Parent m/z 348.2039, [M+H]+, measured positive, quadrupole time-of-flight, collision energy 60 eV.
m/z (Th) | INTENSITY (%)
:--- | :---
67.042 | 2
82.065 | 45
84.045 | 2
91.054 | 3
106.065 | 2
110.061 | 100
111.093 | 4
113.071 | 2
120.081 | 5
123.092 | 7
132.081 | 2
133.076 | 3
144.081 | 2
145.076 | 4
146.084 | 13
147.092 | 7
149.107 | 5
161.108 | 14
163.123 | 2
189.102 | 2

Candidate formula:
C17H25N5O3
Top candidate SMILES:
Cc1nn(C)c(C)c1C1C(CN2C(=O)NC(C)(C)C2=O)CC(=O)N1C
